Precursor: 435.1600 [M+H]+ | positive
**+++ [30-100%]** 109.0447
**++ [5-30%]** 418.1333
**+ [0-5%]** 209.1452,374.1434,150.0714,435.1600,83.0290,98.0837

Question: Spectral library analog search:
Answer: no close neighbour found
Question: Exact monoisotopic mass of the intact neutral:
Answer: 434.1521
Question: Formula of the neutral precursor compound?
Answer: C21H24ClFN4O3
Question: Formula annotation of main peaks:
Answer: 418.1333 C21H22ClFN3O3+; 209.1452 C12H18FN2+; 109.0447 C7H6F+
Question: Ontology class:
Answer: Benzenoids > Benzene and substituted derivatives > N-phenylureas
Question: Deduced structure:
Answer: O(CC(=O)N1CCN(Cc2ccc(F)cc2)CC1C)c1ccc(Cl)cc1NC(N)=O
Question: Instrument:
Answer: Orbitrap ID-X
Question: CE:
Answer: stepped or merged NCE 15/20/60
